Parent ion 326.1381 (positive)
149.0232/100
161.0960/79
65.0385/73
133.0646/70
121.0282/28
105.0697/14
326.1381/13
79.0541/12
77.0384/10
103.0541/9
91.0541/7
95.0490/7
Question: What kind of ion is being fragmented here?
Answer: [M+H]+
Question: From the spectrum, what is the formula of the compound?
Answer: C19H19NO4
Question: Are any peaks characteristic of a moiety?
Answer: 91.0541 = benzyl/tropylium, 77.0384 = phenyl
Question: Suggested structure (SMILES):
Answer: CC(Cc1ccc2c(c1)CCO2)NC(=O)c1ccc2c(c1)OCO2
Question: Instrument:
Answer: Orbitrap ID-X, MSn scans merged into one pseudo-MS2
Question: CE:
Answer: merged NCE 20/30/40/60
